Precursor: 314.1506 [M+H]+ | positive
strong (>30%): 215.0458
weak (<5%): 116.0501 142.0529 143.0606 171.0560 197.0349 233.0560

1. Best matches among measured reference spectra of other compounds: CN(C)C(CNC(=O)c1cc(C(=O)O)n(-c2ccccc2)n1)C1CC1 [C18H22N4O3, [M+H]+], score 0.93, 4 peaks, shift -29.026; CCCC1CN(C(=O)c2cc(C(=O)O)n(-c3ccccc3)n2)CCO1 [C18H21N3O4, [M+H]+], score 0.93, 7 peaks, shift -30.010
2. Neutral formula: C17H19N3O3
3. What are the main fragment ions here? 215.0458 C11H7N2O3+
4. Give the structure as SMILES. CC1(C)CCCN1C(=O)c1cc(C(=O)O)n(-c2ccccc2)n1
5. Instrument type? Bruker timsTOF Pro 2
6. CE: 40 eV
7. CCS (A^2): 176.1
